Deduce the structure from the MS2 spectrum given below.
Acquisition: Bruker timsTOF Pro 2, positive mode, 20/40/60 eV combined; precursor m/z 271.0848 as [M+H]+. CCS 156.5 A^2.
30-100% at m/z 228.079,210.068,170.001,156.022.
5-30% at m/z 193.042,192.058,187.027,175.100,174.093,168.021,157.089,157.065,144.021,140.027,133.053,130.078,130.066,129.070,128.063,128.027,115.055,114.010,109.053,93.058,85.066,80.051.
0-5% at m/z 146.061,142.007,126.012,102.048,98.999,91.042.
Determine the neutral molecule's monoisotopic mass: 270.0771. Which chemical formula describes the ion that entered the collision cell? C12H16ClN2O3+. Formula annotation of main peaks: 228.079 C11H15ClNO2+; 210.068 C11H13ClNO+; 170.001 C7H5ClNO2+; 168.021 C8H7ClNO+; 156.022 C7H7ClNO+; 144.021 C6H7ClNO+; 140.027 C7H7ClN+; 85.066 C5H9O+. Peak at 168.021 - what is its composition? C8H7ClNO+. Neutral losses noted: CHNO (isocyanic acid) to 228.079. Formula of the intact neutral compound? C12H15ClN2O3. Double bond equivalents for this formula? 6. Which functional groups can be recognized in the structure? urea, benzene ring, aryl chloride. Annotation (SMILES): NC(=O)Nc1cc(Cl)ccc1OCC1CCOC1.
